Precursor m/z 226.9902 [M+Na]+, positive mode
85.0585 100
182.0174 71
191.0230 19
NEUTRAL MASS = 204.0010
CANDIDATE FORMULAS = C7H9O3PS (-0.1 ppm), C6H3ClF2N4 (-2.2 ppm), C5H7ClF2O4 (+4.3 ppm); 7 CHNOPSFCl formulas within 5 ppm
FORMULA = C7H9O3PS
INSTRUMENT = Orbitrap ID-X
COLLISION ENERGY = NCE 20%
